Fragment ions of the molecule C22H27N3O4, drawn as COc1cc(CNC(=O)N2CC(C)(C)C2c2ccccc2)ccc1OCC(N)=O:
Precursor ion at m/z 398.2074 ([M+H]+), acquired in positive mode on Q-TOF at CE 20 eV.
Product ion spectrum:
abundant [> 30 %] at m/z 237.087 [C11H13N2O4+].
less abundant [5–30 %] at m/z 192.066 [C10H10NO3+]; 194.082 [C10H12NO3+]; 266.114 [C12H16N3O4+]; 398.208 [C22H28N3O4+].
low abundance [≤ 5 %] at m/z 182.081 [C9H12NO3+].
